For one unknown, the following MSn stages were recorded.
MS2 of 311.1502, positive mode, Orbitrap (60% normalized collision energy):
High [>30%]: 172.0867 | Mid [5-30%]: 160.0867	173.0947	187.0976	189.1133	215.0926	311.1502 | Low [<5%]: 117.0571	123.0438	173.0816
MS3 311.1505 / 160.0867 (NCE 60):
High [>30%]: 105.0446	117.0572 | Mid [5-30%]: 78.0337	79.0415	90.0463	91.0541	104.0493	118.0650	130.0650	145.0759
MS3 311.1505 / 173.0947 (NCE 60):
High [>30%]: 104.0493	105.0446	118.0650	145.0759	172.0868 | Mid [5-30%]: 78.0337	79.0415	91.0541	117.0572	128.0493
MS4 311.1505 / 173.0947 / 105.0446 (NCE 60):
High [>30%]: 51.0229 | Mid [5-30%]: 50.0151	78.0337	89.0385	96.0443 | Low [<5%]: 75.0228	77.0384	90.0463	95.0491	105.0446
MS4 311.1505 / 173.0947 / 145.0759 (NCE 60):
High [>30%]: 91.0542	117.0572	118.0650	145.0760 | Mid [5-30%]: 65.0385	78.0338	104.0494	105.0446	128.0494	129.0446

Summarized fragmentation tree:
C17H19N4O2+, minus C8H9NO2 gives C9H10N3+
C17H19N4O2+, minus C7H8NO2 gives C10H11N3+, minus CH2N gives C9H9N2+
- How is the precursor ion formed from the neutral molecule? [M+H]+
- Which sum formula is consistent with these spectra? C17H18N4O2
- Can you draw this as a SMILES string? Cc1cc(C(=O)NCc2cc(-c3ccncc3)nn2C)c(C)o1
